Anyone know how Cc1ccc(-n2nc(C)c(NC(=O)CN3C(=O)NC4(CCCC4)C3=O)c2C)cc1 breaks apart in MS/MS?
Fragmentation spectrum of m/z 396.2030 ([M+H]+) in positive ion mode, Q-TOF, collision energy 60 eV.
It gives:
# mass	norm. int.	ion
67.055	23	C5H7+
82.065	36	C5H8N+
91.055	29	C7H7+
95.061	41	C5H7N2+
96.081	72	C6H10N+
110.061	43	C6H8NO+
118.065	18
132.081	42
139.087	100	C7H11N2O+
144.081	20
145.078	21
159.093	19
169.078	16	C11H9N2+
170.084	26	C11H10N2+
185.108	30	C12H13N2+
224.118	19	C14H14N3+
CCS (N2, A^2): 205.9
